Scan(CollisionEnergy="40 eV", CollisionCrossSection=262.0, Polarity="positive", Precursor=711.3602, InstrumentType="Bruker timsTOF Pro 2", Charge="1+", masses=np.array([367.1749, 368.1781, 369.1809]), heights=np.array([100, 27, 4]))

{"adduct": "[2M+Na]+", "formula": "C18H24N4O3", "precursor_ion": "C36H48N8NaO6+"}
